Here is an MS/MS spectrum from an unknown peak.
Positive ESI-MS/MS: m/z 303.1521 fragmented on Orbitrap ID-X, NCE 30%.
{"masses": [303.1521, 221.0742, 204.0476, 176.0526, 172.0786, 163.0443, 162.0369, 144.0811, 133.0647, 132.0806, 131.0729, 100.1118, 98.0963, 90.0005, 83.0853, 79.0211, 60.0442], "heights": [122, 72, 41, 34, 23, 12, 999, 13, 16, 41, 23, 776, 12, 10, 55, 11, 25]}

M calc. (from [M+H]+): 303.1521 - 1.0073 = 302.1448 Da
Taking C17H22N2OS from the 16 candidates at 5 ppm (-1.5 ppm error, RDBE 8).
Product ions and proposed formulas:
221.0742 C11H13N2OS+, loss of C6H10
204.0476 C11H10NOS+, loss of C6H13N
176.0526 C10H10NS+, loss of C7H13NO
162.0369 C9H8NS+, loss of C8H15NO
132.0806 C9H10N+, loss of C8H13NOS
100.1118 C6H14N+, loss of C11H9NOS
83.0853 C6H11+, loss of C11H12N2OS
Formula C17H22N2OS - structure Cn1cc(SCC(=O)NC2CCCCC2)c2ccccc21.
